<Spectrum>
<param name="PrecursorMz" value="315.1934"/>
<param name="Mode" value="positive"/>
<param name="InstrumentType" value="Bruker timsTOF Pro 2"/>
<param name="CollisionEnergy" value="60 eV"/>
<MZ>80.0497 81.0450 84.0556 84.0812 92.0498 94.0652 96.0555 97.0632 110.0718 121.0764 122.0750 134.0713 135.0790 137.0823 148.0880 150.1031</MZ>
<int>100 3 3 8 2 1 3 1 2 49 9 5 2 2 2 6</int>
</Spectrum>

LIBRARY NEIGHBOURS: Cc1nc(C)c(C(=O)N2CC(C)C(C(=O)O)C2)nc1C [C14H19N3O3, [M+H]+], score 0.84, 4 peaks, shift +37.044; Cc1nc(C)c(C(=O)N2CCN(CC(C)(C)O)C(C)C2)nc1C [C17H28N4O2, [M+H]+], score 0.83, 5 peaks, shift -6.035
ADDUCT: [M+H]+
CANDIDATE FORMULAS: C16H22N6O (+2.0 ppm), C16H30N2S2 (+3.4 ppm), C18H31ClS (+8.4 ppm); 23 CHNOPSFCl formulas within 10 ppm
FORMULA: C16H22N6O
PRECURSOR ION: C16H23N6O+
FRAGMENTS: 121.0764 C7H9N2+; 84.0812 C5H10N+; 80.0497 C5H6N+
SMILES: Cc1nc(C2CCCCN2C(=O)c2nc(C)c(C)nc2C)n[nH]1
